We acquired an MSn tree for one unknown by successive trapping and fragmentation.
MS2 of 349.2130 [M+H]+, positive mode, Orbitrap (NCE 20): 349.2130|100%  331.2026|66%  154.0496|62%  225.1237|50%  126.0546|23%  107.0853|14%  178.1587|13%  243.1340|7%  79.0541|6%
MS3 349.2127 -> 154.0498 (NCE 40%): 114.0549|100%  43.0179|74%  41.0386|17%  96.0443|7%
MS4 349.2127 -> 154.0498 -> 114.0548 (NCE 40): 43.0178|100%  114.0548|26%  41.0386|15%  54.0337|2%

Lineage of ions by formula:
C19H29N2O4+ -(C12H21NO)-> C7H8NO3+ -(C2O)-> C5H8NO2+
FORMULA: C19H28N2O4
SMILES: Cc1cc(COCC(=O)N2CC(C)(C)OC3(CC4CCC3C4)C2)no1
